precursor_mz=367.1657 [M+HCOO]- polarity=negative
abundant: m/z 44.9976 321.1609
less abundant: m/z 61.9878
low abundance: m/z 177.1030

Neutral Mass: 322.1681
Formula: C20H22N2O2
Rdbe: 11
Smiles: Cc1ccc(NC(=O)CN2CC(c3ccccc3)CC2=O)cc1C
Name: N-(3,4-dimethylphenyl)-2-(2-oxo-4-phenyl-1-pyrrolidinyl)acetamide
Instrument: Orbitrap ID-X
Collision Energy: NCE 20%
